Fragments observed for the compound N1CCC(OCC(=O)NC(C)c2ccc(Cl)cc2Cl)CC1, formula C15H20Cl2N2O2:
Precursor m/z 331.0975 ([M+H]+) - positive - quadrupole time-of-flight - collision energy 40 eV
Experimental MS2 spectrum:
mz,intensity
172.993,33
137.015,10
102.047,2
84.082,100
82.067,4
